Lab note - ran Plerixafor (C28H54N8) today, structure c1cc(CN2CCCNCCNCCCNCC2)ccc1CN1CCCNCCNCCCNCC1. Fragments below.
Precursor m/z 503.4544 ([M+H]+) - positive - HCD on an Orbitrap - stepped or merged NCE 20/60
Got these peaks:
s (above 30% of base peak): m/z 58.0649 72.0805 84.0805 99.0914 105.0697 [C8H9+] 113.1071 127.1227 503.4556 [C28H55N8+]
m (5-30%): m/z 70.0649 101.1069 111.0915 160.1119
